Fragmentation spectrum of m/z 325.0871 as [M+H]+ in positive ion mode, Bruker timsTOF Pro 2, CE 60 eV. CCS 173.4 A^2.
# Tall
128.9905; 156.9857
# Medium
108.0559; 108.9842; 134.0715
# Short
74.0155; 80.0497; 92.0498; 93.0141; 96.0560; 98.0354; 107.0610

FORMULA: C14H14ClFN4O2
SMILES: O=C(NCC1CCC(c2ncn[nH]2)O1)c1ccc(Cl)cc1F
